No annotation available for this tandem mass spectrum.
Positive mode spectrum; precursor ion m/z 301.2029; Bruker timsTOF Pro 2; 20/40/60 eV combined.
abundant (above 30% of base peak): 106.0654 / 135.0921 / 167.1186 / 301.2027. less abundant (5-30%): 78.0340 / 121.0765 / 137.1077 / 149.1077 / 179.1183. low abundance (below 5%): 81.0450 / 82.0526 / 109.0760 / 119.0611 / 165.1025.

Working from [M+H]+: M = 301.2029 - 1.0073 = 300.1956 Da.
There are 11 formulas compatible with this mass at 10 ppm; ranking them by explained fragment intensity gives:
C17H24N4O +2.0 ppm, 100%
C14H25FN4O2 -1.8 ppm, 99%
C15H29N2O2P -3.5 ppm, 99%
C14H28N4OS -9.2 ppm, 99%
Coverage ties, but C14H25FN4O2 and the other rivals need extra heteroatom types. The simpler C17H24N4O is right (+2.0 ppm; RDBE 8).
Explained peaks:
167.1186 C9H15N2O+, loss of C8H10N2
137.1077 C8H13N2+, loss of C9H12N2O
135.0921 C8H11N2+, loss of C9H14N2O
121.0765 C7H9N2+, loss of C10H16N2O
106.0654 C7H8N+, loss of C10H17N3O
Suggested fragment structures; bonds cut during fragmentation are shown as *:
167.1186 *C1CCOC1c1nccn1CC
137.1077 *CNC(C)c1ccccn1
135.0921 *CNC(C)c1ccccn1
121.0765 *NC(C)c1ccccn1
Structure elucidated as CCn1ccnc1C1OCCC1CNC(C)c1ccccn1; its formula is C17H24N4O.
